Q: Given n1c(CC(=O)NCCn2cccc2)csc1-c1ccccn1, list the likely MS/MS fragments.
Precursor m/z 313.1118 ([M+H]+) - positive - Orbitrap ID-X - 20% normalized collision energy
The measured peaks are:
175.0319	7	C9H7N2S+
203.0270	12	C10H7N2OS+
246.0692	13	C12H12N3OS+
295.1011	100	C16H15N4S+
313.1107	45	C16H17N4OS+
